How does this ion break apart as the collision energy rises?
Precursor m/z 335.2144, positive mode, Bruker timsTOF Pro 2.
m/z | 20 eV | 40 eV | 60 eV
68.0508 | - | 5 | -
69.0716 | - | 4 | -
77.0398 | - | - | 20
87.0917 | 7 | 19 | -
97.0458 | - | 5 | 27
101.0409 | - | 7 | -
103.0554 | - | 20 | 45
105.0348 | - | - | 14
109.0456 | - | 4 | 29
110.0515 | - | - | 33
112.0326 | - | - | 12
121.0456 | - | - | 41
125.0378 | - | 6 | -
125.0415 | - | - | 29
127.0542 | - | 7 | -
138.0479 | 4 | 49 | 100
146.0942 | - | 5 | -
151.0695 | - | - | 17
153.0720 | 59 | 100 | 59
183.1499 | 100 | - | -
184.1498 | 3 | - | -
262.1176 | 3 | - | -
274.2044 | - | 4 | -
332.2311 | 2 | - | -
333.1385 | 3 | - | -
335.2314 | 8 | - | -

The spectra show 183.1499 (C10H19N2O+) as the strongest signal at low energy, with 138.0479 (C8H7FO+) taking its place at high energy.
ADDUCT	[M+H]+
FORMULA	C19H27FN2O2
SMILES	C1C(NC(C)c2ccc(F)c(OC)c2)CCN1C(=O)C1CCCC1
